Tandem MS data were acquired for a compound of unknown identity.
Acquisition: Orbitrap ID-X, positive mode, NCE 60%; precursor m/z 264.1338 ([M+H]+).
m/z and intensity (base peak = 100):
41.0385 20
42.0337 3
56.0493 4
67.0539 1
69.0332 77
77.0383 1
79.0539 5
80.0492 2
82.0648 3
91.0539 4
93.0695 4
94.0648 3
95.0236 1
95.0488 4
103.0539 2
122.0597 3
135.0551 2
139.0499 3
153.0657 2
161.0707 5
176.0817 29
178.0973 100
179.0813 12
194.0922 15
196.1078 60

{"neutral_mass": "263.1270", "precursor_ion": "C13H18N3O3+", "fragments": "196.1078 C9H14N3O2+, 178.0973 C9H12N3O+, 176.0817 C9H10N3O+, 69.0332 C4H5O+, 41.0385 C3H5+", "neutral_losses": "C4H8O2 (C4H8O2) to 176.0817", "formula": "C13H17N3O3", "rdbe": "7", "groups": "carboxylic acid, amide, piperidine, pyrazole", "smiles": "O=C(O)c1cc(C2CCN(C(=O)C3CC3)CC2)[nH]n1"}
